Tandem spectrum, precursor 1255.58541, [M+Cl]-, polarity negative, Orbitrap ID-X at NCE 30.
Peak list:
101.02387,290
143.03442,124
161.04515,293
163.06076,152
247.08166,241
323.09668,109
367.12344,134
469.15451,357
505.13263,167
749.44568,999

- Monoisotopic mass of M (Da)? 1220.6190
- Identify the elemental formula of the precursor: C59H96ClO26-
- Annotate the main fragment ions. 469.15451 C18H29O14-, 161.04515 C6H9O5-, 101.02387 C4H5O3-
- What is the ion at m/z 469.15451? C18H29O14-
- Name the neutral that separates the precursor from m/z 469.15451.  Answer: C41H67ClO12
- Identify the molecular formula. C59H96O26
- What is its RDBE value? 12
- Chemical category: Terpene glycosides
- Assign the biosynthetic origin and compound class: Terpenoids > Triterpenoids
- List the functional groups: ester, alcohol, glycoside, steroid-type tetracycle
- Inferred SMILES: C12(C)CCC3(C(=O)OC4OC(COC5OC(CO)C(OC6OC(C)C(O)C(O)C6O)C(O)C5O)C(O)C(O)C4O)CCC(C(=C)C)C3C1CCC1C3(C)CCC(OC4OCC(O)C(O)C4OC4OC(C)C(O)C(O)C4O)C(C)(CO)C3CCC12C
- Which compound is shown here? Anemoside B4
- Source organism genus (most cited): Pulsatilla
